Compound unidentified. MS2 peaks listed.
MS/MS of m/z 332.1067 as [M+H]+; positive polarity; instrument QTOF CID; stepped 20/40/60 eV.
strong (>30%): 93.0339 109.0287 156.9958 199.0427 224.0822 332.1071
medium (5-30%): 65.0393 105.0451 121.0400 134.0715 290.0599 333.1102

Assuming [M+H]+, what neutral mass results? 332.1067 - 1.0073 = 331.0994 Da.
Formula: C16H17N3O3S, +1.1 ppm, RDBE 10 (one of 66 candidates at 10 ppm).
Fragment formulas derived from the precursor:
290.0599 C13H12N3O3S+, loss of propene (C3H6)
199.0427 C9H11O3S+, loss of C7H7N3
156.9958 C6H5O3S+, loss of C10H13N3
134.0715 C7H8N3+, loss of C9H10O3S
93.0339 C6H5O+, loss of C10H13N3O2S
Hence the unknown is c1cc(S(=O)(=O)Nc2cc(C#N)cc(C)n2)ccc1OC(C)C, corresponding to C16H17N3O3S.
Positional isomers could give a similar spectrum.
